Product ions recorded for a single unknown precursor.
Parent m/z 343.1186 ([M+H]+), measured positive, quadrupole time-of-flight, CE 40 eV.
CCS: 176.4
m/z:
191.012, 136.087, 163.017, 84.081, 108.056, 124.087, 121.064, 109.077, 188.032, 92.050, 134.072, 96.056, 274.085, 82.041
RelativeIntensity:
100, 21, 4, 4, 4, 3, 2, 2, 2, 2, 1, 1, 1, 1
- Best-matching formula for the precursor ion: C15H15F4N4O+
- Identify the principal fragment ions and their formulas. 191.012 C8H3F4O+, 163.017 C7H3F4+, 136.087 C7H10N3+, 108.056 C5H6N3+, 84.081 C5H10N+
- Neutral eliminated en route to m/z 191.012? C7H12N4
- Proposed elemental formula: C15H14F4N4O
- Index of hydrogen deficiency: 9
- Tentative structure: O=C(c1cc(C(F)(F)F)ccc1F)N1CCCCC1c1nc[nH]n1
